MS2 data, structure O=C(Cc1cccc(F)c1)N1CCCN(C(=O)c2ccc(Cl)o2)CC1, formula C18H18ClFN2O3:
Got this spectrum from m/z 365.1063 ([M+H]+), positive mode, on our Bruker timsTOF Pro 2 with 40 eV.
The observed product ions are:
84.0811 / 7,
99.0555 / 8,
99.0919 / 13,
109.0452 / 84,
127.0870 / 40,
128.9742 / 79,
158.0007 / 41,
172.0160 / 6,
186.0321 / 100,
229.0741 / 31
